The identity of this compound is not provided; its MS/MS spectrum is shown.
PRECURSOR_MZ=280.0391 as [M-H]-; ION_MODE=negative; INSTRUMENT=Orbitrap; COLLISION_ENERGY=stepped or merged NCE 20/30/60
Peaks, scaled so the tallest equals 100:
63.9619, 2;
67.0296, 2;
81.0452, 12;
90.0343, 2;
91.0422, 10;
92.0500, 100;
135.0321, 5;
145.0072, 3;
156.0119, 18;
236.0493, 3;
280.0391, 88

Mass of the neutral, [M-H]- basis: 280.0391 + 1.0073 = 281.0464 Da
A 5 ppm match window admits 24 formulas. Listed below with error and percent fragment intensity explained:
C8H9F2N3O6 +1.5 ppm, 84%
C11H11N3O4S -2.3 ppm, 100%
C10H14F2NO2PS +4.6 ppm, 87%
Annotation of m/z 81.0452 as C4H5N2- requires C11H11N3O4S; C10H14F2NO2PS cannot supply it.
Formula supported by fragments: C11H11N3O4S, -2.3 ppm, RDBE 8.
Diagnostic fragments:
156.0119 C6H6NO2S-, loss of C5H4N2O2
135.0321 C7H5NO2-, loss of C4H5N2O2S
92.0500 C6H6N-, loss of C5H4N2O4S
91.0422 C6H5N-, loss of C5H5N2O4S
81.0452 C4H5N2-, loss of C7H5NO4S
Taken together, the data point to c1(S(=O)(=O)Nc2cccc(C(=O)O)c2)ccn(C)n1 (C11H11N3O4S).
